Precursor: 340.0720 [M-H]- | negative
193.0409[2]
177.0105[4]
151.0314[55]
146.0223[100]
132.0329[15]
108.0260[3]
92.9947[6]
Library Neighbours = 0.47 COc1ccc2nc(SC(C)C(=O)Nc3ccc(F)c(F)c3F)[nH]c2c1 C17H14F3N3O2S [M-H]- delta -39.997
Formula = C15H11F4N3O2
Fragments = 177.0105 C8H2FN2O2-; 151.0314 C7H4FN2O-; 146.0223 C6H3F3N-; 132.0329 C7H4N2O-
Groups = amide, benzene ring, pyridine, trifluoromethyl, aryl fluoride
Smiles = CC(=O)Nc1ccc(F)c(NC(=O)c2cccnc2C(F)(F)F)c1
Instrument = Bruker timsTOF Pro 2
Collision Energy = 60 eV
Ccs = 174.0
